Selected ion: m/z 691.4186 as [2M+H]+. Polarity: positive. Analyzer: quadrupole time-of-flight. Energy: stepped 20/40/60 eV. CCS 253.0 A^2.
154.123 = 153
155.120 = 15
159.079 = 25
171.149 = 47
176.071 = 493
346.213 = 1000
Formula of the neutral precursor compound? C19H27N3O3
Molecular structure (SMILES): CC(NC(=O)CC1(CN)CCCCC1)c1ccc2c(c1)NC(=O)CO2
